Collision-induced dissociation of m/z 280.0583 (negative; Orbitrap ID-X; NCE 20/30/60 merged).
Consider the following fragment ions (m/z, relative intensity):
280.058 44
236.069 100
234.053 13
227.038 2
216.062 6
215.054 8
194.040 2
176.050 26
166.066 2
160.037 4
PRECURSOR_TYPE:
[M-H]-
Possible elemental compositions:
C9H11ClF3N5 (+0.2 ppm), C14H10F3NO2 (-2.8 ppm), C9H16NO7P (-3.1 ppm), C9H13F2N3O3S (+3.6 ppm), C10H16ClNO6 (-3.7 ppm); 17 CHNOPSFCl formulas within 5 ppm
Elemental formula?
C14H10F3NO2
Peak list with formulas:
236.069 C13H9F3N-, 234.053 C13H7F3N-, 216.062 C13H8F2N-, 215.054 C13H7F2N-, 176.050 C13H6N-
Substructures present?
carboxylic acid; aniline nitrogen; benzene ring; trifluoromethyl
Connectivity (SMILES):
O=C(O)c1ccccc1Nc1cccc(C(F)(F)F)c1
What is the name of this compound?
flufenamic acid
